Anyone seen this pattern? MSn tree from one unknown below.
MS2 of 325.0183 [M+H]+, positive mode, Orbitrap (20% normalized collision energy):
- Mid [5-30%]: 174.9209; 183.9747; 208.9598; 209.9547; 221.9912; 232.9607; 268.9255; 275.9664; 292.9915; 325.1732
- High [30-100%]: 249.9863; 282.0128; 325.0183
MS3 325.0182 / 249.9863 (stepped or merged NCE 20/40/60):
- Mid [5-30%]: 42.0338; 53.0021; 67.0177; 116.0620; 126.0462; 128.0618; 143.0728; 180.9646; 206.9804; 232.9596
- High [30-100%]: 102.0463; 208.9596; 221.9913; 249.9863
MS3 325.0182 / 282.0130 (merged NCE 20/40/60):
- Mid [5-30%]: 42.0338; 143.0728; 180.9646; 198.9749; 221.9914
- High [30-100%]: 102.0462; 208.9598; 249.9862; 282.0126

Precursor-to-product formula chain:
C13H14BrN2O3+, minus C2H5NO2 gives C11H9BrNO+
C13H14BrN2O3+, minus CHNO gives C12H13BrNO2+
formula: C13H13BrN2O3
class: Pyrimidines and pyrimidine derivatives
smiles: COC(=O)C1=C(C)NC(=O)NC1c1ccc(Br)cc1
